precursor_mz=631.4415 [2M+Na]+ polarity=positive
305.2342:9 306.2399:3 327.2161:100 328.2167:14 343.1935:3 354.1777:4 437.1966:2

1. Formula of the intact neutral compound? C17H28N4O
2. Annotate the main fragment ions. 327.2161 C17H28N4NaO+
3. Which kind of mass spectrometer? Bruker timsTOF Pro 2
4. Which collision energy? 20/40/60 eV combined
5. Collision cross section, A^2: 257.5
